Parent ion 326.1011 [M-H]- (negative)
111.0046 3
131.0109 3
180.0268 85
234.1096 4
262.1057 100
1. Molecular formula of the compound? C16H16F3NO3
2. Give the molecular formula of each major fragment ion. 234.1096 C14H14F2N-; 180.0268 C9H4F2NO-
3. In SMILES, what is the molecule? O=C(O)C1CC2CCCCC2N1C(=O)c1ccc(F)c(F)c1F
4. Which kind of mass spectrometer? Bruker timsTOF Pro 2
5. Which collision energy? 20/40/60 eV combined
6. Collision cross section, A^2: 180.9
